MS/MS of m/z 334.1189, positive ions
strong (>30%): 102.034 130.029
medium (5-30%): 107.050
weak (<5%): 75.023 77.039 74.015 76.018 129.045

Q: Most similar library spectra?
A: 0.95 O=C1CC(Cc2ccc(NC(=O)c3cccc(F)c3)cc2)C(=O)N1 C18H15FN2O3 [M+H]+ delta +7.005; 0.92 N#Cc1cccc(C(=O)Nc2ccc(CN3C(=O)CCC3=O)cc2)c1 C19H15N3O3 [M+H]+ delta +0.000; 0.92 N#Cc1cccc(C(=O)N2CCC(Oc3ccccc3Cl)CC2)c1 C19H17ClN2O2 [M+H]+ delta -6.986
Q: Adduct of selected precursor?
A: [M+H]+
Q: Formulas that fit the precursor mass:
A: C19H15N3O3 (+0.8 ppm), C11H19F4N3O2S (-5.4 ppm), C13H26Cl2FNOS (+6.0 ppm); 69 CHNOPSFCl formulas within 10 ppm
Q: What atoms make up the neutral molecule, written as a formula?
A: C19H15N3O3
Q: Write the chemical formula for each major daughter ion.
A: 130.029 C8H4NO+, 107.050 C7H7O+, 102.034 C7H4N+
Q: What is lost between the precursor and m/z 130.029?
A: C11H12N2O2
Q: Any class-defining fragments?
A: 77.039 = phenyl
Q: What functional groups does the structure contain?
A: amide, imide, nitrile, benzene ring
Q: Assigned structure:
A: N#Cc1ccc(C(=O)Nc2ccc(CC3CC(=O)NC3=O)cc2)cc1
Q: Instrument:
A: Bruker timsTOF Pro 2
Q: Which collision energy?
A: 60 eV
Q: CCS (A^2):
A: 181.1
